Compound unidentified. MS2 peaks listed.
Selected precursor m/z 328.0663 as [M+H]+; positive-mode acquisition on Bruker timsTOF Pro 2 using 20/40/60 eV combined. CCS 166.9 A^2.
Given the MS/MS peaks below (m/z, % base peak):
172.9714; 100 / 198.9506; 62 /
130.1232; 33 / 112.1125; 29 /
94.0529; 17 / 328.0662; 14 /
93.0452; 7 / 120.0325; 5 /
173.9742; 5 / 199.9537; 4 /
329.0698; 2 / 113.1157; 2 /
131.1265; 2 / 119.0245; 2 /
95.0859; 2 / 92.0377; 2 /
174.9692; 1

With [M+H]+ as the ion type, we get M = 328.0663 - 1.0073 = 327.0590.
Elemental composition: C13H18BrN3O2, +2.4 ppm, RDBE 6.
With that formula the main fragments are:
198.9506 C6H4BrN2O+, loss of C7H15NO
172.9714 C5H6BrN2+, loss of C8H13NO2
130.1232 C7H16NO+, loss of C6H3BrN2O
120.0325 C6H4N2O+, loss of C7H15BrNO
112.1125 C7H14N+, loss of C6H5BrN2O2
94.0529 C5H6N2+, loss of C8H13BrNO2
93.0452 C5H5N2+, loss of C8H14BrNO2
Substructures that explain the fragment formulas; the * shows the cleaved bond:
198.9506 *C(=O)Nc1ccncc1Br
172.9714 *Nc1ccncc1Br
130.1232 *N(CC(C)(C)O)C1CC1
120.0325 *C(=O)Nc1ccncc1*
The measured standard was 1-(3-bromopyridin-4-yl)-3-cyclopropyl-3-(2-hydroxy-2-methylpropyl)urea (C13H18BrN3O2), SMILES c1(Br)cnccc1NC(=O)N(CC(C)(C)O)C1CC1.
